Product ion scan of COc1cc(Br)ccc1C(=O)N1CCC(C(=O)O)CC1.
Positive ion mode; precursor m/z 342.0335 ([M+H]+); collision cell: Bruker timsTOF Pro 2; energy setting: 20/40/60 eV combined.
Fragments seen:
strong (>30%): 212.956 [C8H6BrO2+]
medium (5-30%): 154.950 [C6H4Br+] 169.937 [C6H3BrO+] 342.034 [C14H17BrNO4+]
weak (<5%): 197.932 [C7H3BrO2+]
Ion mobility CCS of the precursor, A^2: 169.8
